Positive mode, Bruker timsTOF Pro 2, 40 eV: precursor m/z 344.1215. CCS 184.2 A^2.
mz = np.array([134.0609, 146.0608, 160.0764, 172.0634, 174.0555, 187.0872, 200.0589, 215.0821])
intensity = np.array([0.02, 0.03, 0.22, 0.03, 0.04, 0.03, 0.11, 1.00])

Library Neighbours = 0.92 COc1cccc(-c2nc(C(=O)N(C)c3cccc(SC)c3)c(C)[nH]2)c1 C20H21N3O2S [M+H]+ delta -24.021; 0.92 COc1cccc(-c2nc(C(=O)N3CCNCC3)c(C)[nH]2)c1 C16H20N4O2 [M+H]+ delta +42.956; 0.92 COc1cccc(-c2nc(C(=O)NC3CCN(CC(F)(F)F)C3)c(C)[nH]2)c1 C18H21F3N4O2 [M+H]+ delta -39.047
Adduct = [M+H]+
Candidate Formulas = C18H15F2N3O2 (+2.9 ppm), C10H14FN9O4 (-3.1 ppm), C23H18ClN (+4.2 ppm), C12H25NO6S2 (+5.5 ppm), C14H21ClF3NO3 (-5.8 ppm); 70 CHNOPSFCl formulas within 10 ppm
Formula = C18H15F2N3O2
Precursor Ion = C18H16F2N3O2+
Smiles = COc1cccc(-c2nc(C(=O)Nc3ccc(F)cc3F)c(C)[nH]2)c1
